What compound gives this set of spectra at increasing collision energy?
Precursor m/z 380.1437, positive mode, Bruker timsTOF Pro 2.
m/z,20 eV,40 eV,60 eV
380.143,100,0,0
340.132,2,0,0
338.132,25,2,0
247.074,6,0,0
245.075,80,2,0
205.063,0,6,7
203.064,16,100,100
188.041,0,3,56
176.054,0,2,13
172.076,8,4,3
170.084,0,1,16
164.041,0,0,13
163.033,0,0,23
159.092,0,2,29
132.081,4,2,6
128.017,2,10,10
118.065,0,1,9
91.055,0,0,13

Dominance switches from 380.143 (C21H22N3O2S+) to 203.064 (C11H11N2S+) across the collision energy range.
adduct: [M+H]+
fragments: 338.132 C19H20N3OS+, 245.075 C13H13N2OS+, 203.064 C11H11N2S+, 188.041 C10H8N2S+, 91.055 C7H7+
formula: C21H21N3O2S
name: N-{4-[(3,4-dihydro-2H-1,4-benzoxazin-4-yl)methyl]-1,3-thiazol-2-yl}-N-(4-methylphenyl)acetamide
smiles: c1cc(N(C(C)=O)c2nc(CN3CCOc4ccccc43)cs2)ccc1C
